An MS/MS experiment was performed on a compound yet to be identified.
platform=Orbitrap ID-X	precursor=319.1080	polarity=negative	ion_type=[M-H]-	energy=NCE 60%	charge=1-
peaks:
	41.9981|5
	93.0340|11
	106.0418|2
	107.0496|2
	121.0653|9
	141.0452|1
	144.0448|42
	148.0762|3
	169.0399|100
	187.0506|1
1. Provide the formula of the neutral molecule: C19H16N2O3
2. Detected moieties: amide; benzene ring; pyridine
3. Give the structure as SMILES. CC1Oc2ccccc2C1NC(=O)c1c[nH]c(=O)c2ccccc12
